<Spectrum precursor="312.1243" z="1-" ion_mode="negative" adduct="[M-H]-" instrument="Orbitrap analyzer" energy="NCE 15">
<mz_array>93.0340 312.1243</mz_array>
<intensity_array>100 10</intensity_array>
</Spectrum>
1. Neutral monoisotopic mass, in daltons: 313.1314
2. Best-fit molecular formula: C18H19NO4
3. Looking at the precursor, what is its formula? C18H18NO4-
4. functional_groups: ester, amide, benzene ring
5. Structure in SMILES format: CCOC(=O)c1cccc(NC(=O)CCOc2ccccc2)c1
6. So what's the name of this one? ethyl 3-(3-phenoxypropanoylamino)benzoate
